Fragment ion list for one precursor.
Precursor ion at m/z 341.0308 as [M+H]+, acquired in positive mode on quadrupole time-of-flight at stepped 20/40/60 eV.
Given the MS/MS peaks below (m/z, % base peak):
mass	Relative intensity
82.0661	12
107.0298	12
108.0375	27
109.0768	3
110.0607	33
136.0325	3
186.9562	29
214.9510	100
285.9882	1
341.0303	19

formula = C14H14BrFN2O2
smiles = CCc1nc(CNC(=O)c2c(F)ccc(Br)c2C)co1
